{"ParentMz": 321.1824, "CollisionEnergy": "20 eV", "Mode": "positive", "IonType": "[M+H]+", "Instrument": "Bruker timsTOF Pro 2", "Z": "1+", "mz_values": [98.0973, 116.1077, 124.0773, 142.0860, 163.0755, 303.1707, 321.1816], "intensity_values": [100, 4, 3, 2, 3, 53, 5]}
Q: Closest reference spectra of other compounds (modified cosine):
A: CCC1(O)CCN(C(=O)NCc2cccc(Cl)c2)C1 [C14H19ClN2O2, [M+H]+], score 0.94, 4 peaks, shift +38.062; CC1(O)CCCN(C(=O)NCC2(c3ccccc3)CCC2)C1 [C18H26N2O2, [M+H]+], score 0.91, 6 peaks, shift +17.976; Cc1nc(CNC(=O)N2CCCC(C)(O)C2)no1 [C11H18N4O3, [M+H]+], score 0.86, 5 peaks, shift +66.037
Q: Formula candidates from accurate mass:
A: C14H25FN2O5 (+1.2 ppm), C17H24N2O4 (+4.7 ppm), C18H25FN2S (+9.0 ppm); 27 CHNOPSFCl formulas within 10 ppm
Q: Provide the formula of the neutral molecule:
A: C17H24N2O4
Q: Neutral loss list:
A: H2O (water) to 303.1707
Q: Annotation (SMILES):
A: CCOC(=O)c1ccc(CNC(=O)N2CCCC(C)(O)C2)cc1
Q: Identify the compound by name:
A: ethyl 4-{[(3-hydroxy-3-methylpiperidine-1-carbonyl)amino]methyl}benzoate
